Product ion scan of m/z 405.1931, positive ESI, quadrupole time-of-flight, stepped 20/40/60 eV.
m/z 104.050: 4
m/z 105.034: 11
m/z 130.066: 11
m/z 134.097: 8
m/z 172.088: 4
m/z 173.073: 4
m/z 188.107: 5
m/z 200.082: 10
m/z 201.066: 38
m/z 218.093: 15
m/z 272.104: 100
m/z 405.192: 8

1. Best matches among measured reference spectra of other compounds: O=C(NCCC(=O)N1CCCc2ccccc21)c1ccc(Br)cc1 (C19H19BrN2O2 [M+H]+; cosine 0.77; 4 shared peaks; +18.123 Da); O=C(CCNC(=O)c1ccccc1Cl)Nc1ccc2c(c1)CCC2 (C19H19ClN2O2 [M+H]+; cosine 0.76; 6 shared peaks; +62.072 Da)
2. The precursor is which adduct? [M+H]+
3. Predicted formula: C23H24N4O3
4. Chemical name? N-[3-oxo-3-(1,2,3,4-tetrahydroquinolin-1-yl)propyl]-3-(5-phenyl-1,3,4-oxadiazol-2-yl)propanamide
5. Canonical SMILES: O=C(CCc1nnc(-c2ccccc2)o1)NCCC(=O)N1CCCc2ccccc21
